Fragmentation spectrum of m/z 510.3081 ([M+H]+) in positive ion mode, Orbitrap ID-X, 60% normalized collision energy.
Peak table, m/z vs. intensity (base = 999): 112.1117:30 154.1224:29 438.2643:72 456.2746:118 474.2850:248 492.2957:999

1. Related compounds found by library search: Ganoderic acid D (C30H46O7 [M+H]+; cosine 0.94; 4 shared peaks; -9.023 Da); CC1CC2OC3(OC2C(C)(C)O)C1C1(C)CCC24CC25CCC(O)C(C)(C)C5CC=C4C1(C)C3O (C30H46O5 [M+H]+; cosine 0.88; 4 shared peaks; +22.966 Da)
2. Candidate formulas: C17H42ClF2N9O4 (-1.6 ppm), C27H43NO8 (+3.8 ppm), C24H45ClFN3O5 (-4.6 ppm); 57 CHNOPSFCl formulas within 5 ppm
3. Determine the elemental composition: C27H43NO8
4. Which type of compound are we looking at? Steroids and steroid derivatives / Steroidal alkaloids
5. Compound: Germine
6. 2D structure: CC1CCC2N(C1)CC1C(C(O)C(O)C3(O)C1CC14OC5(O)C(O)CCC1(C)C5CC(O)C34)C2(C)O
